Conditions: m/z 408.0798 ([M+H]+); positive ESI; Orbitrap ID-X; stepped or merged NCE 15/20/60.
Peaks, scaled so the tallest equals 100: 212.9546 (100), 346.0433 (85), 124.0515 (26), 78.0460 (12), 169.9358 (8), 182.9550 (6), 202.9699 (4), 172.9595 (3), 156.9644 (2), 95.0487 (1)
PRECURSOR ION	C19H23BrNO4+
FORMULA	C19H22BrNO4
RDBE	9
GROUPS	amide; alcohol; methoxy; benzene ring; aryl bromide
SMILES	COc1ccc(Br)c(C(=O)NCC(OCCO)c2ccc(C)cc2)c1
